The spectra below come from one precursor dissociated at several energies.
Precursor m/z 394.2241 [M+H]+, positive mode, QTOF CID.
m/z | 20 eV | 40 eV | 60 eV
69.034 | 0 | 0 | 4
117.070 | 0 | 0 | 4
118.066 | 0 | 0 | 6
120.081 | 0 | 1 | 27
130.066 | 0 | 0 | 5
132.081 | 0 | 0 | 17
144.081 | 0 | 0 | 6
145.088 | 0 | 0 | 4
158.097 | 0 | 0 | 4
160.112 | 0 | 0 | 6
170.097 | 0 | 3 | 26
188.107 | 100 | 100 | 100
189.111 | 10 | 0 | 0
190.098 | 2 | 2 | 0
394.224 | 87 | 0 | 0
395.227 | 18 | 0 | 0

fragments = 188.107 C12H14NO+; 170.097 C12H12N+; 132.081 C9H10N+; 120.081 C8H10N+
formula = C22H27N5O2
smiles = CC(NC(=O)C1CCN(c2cnccn2)CC1)c1ccc(N2CCCC2=O)cc1
